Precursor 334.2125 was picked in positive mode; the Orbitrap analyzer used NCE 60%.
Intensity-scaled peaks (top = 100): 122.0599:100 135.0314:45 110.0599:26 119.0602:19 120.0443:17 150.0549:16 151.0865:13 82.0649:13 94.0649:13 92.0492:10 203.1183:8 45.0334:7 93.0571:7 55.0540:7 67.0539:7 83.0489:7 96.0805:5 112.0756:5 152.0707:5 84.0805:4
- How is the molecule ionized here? [M+H]+
- Mass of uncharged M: 333.2052
- Neutral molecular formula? C18H27N3O3
- Translate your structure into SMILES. COC(=O)C(c1cccnc1)N1CCC(CO)(NCC2CC2)CC1
